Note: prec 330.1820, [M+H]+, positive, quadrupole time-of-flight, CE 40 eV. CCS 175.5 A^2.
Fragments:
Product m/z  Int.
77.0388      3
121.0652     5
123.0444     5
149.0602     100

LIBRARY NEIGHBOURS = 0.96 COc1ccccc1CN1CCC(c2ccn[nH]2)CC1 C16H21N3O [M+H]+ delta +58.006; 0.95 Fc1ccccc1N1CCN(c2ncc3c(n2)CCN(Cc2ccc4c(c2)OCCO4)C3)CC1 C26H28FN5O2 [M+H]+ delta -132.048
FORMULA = C18H23N3O3
PRECURSOR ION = C18H24N3O3+
FRAGMENTS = 149.0602 C9H9O2+; 123.0444 C7H7O2+; 121.0652 C8H9O+
SMILES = Cc1cnn(CC2CN(Cc3ccc4c(c3)OCCO4)CCO2)c1
